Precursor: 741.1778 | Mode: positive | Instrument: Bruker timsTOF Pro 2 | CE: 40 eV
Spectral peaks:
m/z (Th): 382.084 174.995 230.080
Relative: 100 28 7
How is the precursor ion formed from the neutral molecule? [2M+Na]+
Which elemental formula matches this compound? C17H17N3O4S
Can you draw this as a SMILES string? CCOc1ccc(-c2nonc2NC(=O)c2cccs2)cc1OCC
Identify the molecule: N-[4-(3,4-diethoxyphenyl)-1,2,5-oxadiazol-3-yl]thiophene-2-carboxamide
